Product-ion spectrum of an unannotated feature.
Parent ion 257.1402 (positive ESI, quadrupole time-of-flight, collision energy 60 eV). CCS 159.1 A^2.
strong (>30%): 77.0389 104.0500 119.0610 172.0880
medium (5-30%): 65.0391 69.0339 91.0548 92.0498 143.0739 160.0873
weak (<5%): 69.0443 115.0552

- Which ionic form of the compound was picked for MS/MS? [M+H]+
- State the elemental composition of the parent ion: C14H17N4O+
- Can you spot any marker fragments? 77.0389 = phenyl
- Empirical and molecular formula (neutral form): C14H16N4O
- Inferred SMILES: O=C(NCCc1nc(-c2ccccc2)n[nH]1)C1CC1
- Any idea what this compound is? N-[2-(3-phenyl-1H-1,2,4-triazol-5-yl)ethyl]cyclopropanecarboxamide
